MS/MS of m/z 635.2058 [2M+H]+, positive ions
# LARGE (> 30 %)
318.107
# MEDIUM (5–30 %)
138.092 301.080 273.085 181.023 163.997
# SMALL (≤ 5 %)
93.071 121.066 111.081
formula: C13H14F3N3O3
groups: amide; lactam; trifluoromethyl
smiles: O=C1CCC(NC(=O)c2ncoc2C(F)(F)F)C(C2CC2)N1
instrument: Bruker timsTOF Pro 2
collision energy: stepped 20/40/60 eV
ccs: 232.8
